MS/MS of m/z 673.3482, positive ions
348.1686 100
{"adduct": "[2M+Na]+", "formula": "C19H23N3O2", "fragments": "348.1686 C19H23N3NaO2+", "instrument": "Bruker timsTOF Pro 2", "collision_energy": "20 eV", "ccs": "260.0"}
